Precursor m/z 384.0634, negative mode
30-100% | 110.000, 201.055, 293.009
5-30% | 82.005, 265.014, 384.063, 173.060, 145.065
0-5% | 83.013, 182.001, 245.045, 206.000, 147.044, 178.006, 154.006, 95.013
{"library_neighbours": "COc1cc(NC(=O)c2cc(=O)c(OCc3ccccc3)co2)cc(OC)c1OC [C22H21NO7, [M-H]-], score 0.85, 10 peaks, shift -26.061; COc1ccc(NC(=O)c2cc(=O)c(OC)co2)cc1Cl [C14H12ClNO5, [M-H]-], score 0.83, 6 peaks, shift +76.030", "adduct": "[M-H]-", "candidate_formulas": "C15H16ClF4NO4 (+0.7 ppm), C18H18ClF2NO2S (-2.1 ppm), C20H16ClNO5 (-2.7 ppm), C9H11F4N9O2S (+3.7 ppm), C10H19N5O7S2 (-5.0 ppm); 92 CHNOPSFCl formulas within 5 ppm", "formula": "C20H16ClNO5", "smiles": "c1c(Cl)ccc(OC)c1NC(=O)c1cc(=O)c(OCc2ccccc2)co1", "instrument": "Orbitrap ID-X", "collision_energy": "NCE 30"}
